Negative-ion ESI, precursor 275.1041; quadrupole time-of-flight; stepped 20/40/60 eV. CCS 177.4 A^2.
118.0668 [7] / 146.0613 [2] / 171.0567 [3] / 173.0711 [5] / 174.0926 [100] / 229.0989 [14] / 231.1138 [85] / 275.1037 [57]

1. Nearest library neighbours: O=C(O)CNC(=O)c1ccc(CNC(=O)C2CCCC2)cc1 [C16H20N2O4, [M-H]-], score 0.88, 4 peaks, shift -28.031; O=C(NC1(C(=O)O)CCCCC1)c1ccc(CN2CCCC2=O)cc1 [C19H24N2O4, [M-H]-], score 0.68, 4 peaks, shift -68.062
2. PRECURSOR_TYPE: [M-H]-
3. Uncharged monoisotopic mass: 276.1110
4. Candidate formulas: C14H16N2O4 (+1.3 ppm), C12H21FN2S2 (-5.9 ppm), C12H13FN6O (-7.6 ppm); 23 CHNOPSFCl formulas within 10 ppm
5. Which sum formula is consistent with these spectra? C14H16N2O4
6. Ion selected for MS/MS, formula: C14H15N2O4-
7. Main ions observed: 231.1138 C13H15N2O2-; 229.0989 C13H13N2O2-; 174.0926 C11H12NO-; 173.0711 C10H9N2O-; 118.0668 C8H8N-
8. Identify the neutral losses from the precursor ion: CO2 (carbon dioxide) to 231.1138; CH2O2 (formic acid (or H2O + CO)) to 229.0989
9. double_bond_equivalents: 8
10. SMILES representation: c1c(C(=O)NCC(=O)O)ccc2c1CCN2C(=O)CC
